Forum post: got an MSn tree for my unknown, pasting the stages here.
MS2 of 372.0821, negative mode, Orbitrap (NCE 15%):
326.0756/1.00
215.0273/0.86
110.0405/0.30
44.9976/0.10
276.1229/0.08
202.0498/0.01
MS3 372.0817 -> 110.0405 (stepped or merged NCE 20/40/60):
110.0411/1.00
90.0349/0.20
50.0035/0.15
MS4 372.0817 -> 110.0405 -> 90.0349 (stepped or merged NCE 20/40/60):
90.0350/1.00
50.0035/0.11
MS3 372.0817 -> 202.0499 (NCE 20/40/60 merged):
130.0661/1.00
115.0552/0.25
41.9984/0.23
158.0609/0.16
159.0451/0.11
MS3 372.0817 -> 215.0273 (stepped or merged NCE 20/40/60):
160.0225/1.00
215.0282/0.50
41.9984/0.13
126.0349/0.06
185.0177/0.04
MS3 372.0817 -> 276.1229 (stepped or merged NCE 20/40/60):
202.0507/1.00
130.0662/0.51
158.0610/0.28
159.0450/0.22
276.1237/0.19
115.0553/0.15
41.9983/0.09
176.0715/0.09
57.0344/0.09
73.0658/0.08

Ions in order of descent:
C18H15FN3O3S- -(C12H10N2O3S)-> C6H5FN- -(FH)-> C6H4N-
ADDUCT: [M+HCOO]-
FORMULA: C17H14FN3OS
SMILES: O=C(NCc1cccnc1-c1cccs1)Nc1ccccc1F
